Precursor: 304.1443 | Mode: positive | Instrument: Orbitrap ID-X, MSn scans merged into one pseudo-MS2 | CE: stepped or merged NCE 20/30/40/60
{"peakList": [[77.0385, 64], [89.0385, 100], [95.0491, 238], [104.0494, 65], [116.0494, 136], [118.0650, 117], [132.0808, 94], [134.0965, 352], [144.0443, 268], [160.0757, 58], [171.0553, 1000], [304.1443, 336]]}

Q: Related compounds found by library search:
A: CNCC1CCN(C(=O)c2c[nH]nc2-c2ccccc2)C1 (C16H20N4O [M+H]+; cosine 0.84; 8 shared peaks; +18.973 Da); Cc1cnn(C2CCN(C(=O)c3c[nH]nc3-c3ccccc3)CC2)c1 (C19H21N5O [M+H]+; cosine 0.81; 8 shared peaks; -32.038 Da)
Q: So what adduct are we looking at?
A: [M+H]+
Q: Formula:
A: C19H17N3O
Q: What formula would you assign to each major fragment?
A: 171.0553 C10H7N2O+; 144.0443 C9H6NO+; 134.0965 C9H12N+; 118.0650 C8H8N+; 116.0494 C8H6N+
Q: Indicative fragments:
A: 77.0385 = phenyl
Q: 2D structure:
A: CC1CN(C(=O)c2cn[nH]c2-c2ccccc2)c2ccccc21
